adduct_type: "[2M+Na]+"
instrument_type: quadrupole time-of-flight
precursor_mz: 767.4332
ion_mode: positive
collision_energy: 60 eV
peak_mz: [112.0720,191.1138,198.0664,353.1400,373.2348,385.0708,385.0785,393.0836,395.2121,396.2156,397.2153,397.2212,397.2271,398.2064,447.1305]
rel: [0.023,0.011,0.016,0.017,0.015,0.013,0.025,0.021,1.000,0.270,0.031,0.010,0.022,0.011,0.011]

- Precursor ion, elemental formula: C44H58F2N4NaO4+
- Formula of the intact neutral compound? C22H29FN2O2
- How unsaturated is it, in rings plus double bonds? 9
- Name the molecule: 1-[(3-fluorophenyl)methyl]-N-{6-oxo-5-azaspiro[3.5]nonan-9-yl}cyclohexane-1-carboxamide
- In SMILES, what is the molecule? O=C1CCC(NC(=O)C2(Cc3cccc(F)c3)CCCCC2)C2(CCC2)N1
